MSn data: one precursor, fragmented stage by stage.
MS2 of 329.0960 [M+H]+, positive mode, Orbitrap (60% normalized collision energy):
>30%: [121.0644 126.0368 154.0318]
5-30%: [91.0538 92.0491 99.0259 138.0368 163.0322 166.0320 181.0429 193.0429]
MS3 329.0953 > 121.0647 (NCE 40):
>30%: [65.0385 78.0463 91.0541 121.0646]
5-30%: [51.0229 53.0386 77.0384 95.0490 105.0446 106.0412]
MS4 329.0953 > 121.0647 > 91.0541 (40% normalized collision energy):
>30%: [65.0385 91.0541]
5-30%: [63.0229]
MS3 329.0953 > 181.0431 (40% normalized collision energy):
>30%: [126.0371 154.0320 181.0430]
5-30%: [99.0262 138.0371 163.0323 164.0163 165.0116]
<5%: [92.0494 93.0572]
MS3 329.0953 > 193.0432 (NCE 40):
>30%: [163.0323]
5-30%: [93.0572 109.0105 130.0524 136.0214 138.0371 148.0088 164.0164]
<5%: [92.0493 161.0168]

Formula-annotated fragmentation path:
C17H17N2O3S+ -(C9H8N2O2S)-> C8H9O+ -(CH2O)-> C7H7+
C17H17N2O3S+ -(C9H8O2)-> C8H9N2OS+
C17H17N2O3S+ -(C8H8O2)-> C9H9N2OS+
Q: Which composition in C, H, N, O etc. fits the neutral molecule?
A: C17H16N2O3S
Q: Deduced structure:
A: c1ccc(C(=O)Cn2cnc3sc(C)c(C)c3c2=O)cc1OC
